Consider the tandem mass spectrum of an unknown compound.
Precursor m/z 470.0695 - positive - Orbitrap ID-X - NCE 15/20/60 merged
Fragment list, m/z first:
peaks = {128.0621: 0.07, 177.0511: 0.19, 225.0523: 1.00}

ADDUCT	[M+H]+
FORMULA	C21H18F3NO4S2
SMILES	O=C(c1cccs1)N(Cc1ccc(-c2cccc(C(F)(F)F)c2)o1)C1CCS(=O)(=O)C1
